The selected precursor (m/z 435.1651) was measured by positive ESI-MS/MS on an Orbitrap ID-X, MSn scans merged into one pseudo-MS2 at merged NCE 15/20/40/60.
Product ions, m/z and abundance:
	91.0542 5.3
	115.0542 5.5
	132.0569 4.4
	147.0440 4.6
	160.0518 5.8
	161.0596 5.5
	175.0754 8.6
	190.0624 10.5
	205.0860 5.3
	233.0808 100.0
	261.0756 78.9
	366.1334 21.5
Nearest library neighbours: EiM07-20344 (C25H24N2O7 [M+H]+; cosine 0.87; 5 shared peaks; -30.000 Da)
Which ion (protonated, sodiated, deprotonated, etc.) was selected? [M+H]+
Formulas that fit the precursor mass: C18H22F4N4O4 (+0.2 ppm), C19H26F3N2O4P (-0.9 ppm), C26H27ClN2S (-1.2 ppm), C13H20F2N10O5 (-1.8 ppm), C23H22N4O5 (-2.8 ppm); 107 CHNOPSFCl formulas within 5 ppm
Molecular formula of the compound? C23H22N4O5
2D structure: COc1cc(OC)c2c(C)c(CC(=O)Nc3ccc(Cn4cncn4)cc3)c(=O)oc2c1
What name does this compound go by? 2-(5,7-dimethoxy-4-methyl-2-oxo-2H-chromen-3-yl)-N-[4-(1H-1,2,4-triazol-1-ylmethyl)phenyl]acetamide
